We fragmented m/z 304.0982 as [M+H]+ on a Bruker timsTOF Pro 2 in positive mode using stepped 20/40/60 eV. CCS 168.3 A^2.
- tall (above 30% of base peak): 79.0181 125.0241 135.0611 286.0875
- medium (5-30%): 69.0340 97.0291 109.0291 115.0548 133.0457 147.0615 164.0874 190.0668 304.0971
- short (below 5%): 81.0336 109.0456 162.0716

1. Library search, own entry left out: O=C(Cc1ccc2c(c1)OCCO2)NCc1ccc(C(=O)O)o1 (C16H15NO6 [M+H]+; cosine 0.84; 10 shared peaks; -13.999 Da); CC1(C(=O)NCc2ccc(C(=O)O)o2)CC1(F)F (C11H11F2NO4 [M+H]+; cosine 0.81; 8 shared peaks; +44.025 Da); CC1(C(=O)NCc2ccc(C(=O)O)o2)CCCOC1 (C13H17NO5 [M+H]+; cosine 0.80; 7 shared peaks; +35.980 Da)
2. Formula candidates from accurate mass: C8H16ClF2N5O3 (-0.2 ppm), C16H14FNO4 (+0.8 ppm), C13H15F2NO5 (-3.0 ppm), C10H18N5O2PS (-3.2 ppm), C9H19F2N3O2S2 (+7.4 ppm); 52 CHNOPSFCl formulas within 10 ppm
3. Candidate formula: C16H14FNO4
4. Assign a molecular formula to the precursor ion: C16H15FNO4+
5. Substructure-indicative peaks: 109.0456 = fluorobenzyl
6. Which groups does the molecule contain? carboxylic acid; amide; benzene ring; furan; aryl fluoride
7. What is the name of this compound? 5-{[(5-fluoro-2,3-dihydro-1H-inden-1-yl)formamido]methyl}furan-2-carboxylic acid
8. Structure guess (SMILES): N(Cc1ccc(C(=O)O)o1)C(=O)C1CCc2cc(F)ccc21
